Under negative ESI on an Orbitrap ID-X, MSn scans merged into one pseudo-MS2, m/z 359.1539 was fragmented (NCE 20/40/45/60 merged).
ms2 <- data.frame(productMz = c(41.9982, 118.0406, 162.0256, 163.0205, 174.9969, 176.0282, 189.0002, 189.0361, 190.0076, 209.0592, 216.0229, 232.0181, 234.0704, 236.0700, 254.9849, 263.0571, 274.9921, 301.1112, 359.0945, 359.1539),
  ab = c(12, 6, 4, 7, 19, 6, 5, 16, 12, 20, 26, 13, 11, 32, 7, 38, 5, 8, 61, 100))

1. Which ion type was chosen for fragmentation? [M-H]-
2. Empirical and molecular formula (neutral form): C18H24N4O2S
3. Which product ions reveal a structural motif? 41.9982 = cyanate
4. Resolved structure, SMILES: NC1CCCC(C(=O)Nc2ccc3nc(N4CCOCC4)sc3c2)C1
